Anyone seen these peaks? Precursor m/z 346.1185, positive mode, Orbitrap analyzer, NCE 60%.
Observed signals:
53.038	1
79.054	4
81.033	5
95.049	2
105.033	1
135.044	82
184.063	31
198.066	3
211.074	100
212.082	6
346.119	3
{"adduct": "[M+H]+", "formula": "C20H15N3O3", "groups": "aniline nitrogen, benzene ring, pyridine", "smiles": "c1cnc2nc(-c3ccc(NCc4ccc5c(c4)OCO5)cc3)oc2c1"}
